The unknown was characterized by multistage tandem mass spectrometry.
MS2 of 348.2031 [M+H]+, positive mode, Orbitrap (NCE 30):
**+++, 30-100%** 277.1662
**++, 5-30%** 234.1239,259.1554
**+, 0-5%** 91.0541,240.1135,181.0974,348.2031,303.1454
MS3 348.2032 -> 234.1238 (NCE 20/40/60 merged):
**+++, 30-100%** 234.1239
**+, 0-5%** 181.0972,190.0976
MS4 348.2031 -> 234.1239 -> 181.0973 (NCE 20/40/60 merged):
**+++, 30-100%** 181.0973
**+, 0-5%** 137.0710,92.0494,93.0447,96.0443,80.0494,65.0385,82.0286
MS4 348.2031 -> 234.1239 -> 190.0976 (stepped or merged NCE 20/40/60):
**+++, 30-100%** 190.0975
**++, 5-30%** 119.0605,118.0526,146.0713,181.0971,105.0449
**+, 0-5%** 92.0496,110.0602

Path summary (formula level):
C17H26N5O3+ -(C5H10N2O)-> C12H16N3O2+ -(C3H3N)-> C9H13N2O2+
C17H26N5O3+ -(C5H10N2O)-> C12H16N3O2+ -(C2H4O)-> C10H12N3O+
formula	C17H25N5O3
smiles	CCNC(=O)N1CCN(C(=O)c2cc(N3CCOCC3)ccn2)CC1
